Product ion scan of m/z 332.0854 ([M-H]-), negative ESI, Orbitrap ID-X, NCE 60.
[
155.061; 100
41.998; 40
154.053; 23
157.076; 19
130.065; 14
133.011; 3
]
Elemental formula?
C19H15N3OS
Precursor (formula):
C19H14N3OS-
Note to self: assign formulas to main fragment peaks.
157.076 C10H9N2-; 155.061 C10H7N2-; 154.053 C10H6N2-; 130.065 C9H8N-; 41.998 CNO-
Diagnostic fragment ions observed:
41.998 = cyanate
What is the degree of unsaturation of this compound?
14
Compound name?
N'-[(2-methyl-1H-indol-3-yl)methylene]-1-benzothiophene-3-carbohydrazide
Give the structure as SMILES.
Cc1[nH]c2ccccc2c1C=NNC(=O)c1csc2ccccc12
